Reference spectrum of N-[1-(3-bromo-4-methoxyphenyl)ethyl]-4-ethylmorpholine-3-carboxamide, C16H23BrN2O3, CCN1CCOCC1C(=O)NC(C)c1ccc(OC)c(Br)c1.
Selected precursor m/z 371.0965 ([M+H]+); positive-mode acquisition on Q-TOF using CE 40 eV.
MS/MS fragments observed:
84.082 -> I=4 "C5H10N+", 91.055 -> I=2 "C7H7+", 114.092 -> I=45 "C6H12NO+", 119.050 -> I=7, 134.073 -> I=48 "C9H10O+", 197.969 -> I=3 "C8H7BrO+", 212.991 -> I=100 "C9H10BrO+"
Collision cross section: 182.2
